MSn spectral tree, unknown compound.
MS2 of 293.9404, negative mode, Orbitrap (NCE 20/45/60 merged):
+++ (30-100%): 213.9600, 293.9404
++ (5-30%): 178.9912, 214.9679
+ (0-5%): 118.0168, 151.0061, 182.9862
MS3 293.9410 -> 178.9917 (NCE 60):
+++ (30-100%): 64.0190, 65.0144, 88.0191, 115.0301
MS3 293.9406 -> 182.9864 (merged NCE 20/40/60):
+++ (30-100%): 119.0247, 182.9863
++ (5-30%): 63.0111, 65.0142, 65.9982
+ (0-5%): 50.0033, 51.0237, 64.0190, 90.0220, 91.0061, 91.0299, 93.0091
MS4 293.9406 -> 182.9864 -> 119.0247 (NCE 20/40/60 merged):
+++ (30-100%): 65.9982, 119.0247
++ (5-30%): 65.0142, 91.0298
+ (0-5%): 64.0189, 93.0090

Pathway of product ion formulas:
C7H5ClN3O4S2- -(ClH2NO2S)-> C7H3N2O2S-
The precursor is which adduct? [M-H]-
Elemental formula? C7H6ClN3O4S2
Class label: Thiadiazines / Benzothiadiazines
Putative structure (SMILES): NS(=O)(=O)c1cc2c(cc1Cl)NC=NS2(=O)=O
Common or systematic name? chlorothiazide
